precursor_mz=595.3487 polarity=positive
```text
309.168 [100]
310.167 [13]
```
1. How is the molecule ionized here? [2M+Na]+
2. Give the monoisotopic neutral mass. 286.1794
3. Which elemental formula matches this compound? C16H22N4O
4. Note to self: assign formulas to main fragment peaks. 309.168 C16H22N4NaO+
5. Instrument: Bruker timsTOF Pro 2
6. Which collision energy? 60 eV
7. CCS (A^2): 271.8
